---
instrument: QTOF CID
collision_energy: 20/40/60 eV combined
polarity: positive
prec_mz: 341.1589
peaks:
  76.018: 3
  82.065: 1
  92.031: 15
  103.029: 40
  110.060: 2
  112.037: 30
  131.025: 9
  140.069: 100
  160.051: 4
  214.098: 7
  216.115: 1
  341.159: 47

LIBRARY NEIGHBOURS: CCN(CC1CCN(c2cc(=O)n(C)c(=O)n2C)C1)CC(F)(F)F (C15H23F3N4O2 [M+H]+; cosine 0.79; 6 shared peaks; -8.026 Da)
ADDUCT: [M+H]+
FORMULA: C16H19F3N4O
SMILES: CCN(CC1CCN(C(=O)c2ccc(C#N)cn2)C1)CC(F)(F)F
